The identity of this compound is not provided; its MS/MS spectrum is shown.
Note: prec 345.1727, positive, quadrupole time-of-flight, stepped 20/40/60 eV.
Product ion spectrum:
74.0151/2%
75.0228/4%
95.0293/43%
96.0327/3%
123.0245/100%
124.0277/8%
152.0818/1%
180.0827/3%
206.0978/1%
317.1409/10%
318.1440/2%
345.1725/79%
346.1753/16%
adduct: [M+H]+
formula: C18H21FN4O2
smiles: O(CC)c1cc(N2CCCN(C(=O)c3cccc(F)c3)CC2)ncn1
